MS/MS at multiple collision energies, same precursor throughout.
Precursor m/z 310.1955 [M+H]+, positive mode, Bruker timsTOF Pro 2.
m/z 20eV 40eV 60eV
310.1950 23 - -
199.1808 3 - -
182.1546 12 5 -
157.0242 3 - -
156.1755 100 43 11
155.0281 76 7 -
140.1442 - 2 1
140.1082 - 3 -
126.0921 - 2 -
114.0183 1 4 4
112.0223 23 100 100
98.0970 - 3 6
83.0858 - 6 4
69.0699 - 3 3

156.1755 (C10H22N+) is most intense at low collision energy but is overtaken by 112.0223 (C5H6NS+) at high collision energy.
FRAGMENTS: 182.1546 C11H20NO+, 156.1755 C10H22N+, 155.0281 C6H7N2OS+, 112.0223 C5H6NS+
FORMULA: C16H27N3OS
SMILES: O=C(NC(C)c1nccs1)N1CCC(C)(CC(C)C)CC1
NAME: 4-methyl-4-(2-methylpropyl)-N-[1-(1,3-thiazol-2-yl)ethyl]piperidine-1-carboxamide
